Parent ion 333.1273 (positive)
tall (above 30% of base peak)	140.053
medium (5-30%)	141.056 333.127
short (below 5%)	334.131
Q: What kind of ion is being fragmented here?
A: [M+H]+
Q: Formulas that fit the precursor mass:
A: C17H17F5O (+0.2 ppm), C25H16O (-0.3 ppm), C17H20N2O3S (+1.7 ppm), C11H23Cl2FN4O2 (+5.5 ppm), C10H23ClFN4O3P (+6.0 ppm); 73 CHNOPSFCl formulas within 10 ppm
Q: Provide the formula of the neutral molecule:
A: C17H20N2O3S
Q: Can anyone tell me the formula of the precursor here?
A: C17H21N2O3S+
Q: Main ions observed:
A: 140.053 C7H10NS+
Q: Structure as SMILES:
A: CCc1nc(C(C)NC(=O)CCc2ccc(C(=O)O)cc2)cs1
Q: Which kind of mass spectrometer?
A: Bruker timsTOF Pro 2
Q: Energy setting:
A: 20 eV
Q: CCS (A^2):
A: 170.0
